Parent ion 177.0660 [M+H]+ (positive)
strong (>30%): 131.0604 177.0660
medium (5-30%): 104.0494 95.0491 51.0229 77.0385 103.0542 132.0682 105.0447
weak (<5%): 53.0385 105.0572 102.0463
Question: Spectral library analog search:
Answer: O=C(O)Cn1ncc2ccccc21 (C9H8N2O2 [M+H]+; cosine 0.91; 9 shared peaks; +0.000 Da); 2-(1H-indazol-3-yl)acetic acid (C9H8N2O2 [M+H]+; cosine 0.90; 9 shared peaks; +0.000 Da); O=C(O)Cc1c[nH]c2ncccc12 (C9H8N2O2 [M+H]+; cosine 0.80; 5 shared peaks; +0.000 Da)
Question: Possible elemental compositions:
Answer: C9H8N2O2 (+0.8 ppm)
Question: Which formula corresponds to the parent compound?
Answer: C9H8N2O2
Question: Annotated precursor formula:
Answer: C9H9N2O2+
Question: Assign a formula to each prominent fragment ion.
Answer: 132.0682 C8H8N2+, 131.0604 C8H7N2+, 77.0385 C6H5+
Question: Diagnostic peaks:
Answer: 77.0385 = phenyl
Question: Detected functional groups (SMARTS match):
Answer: carboxylic acid; benzene ring; pyrazole
Question: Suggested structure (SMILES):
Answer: O=C(O)Cc1ccc2cn[nH]c2c1
Question: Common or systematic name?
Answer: 2-(1H-indazol-6-yl)acetic acid
Question: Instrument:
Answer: Orbitrap ID-X, MSn scans merged into one pseudo-MS2
Question: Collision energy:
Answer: merged NCE 20/40/45/60
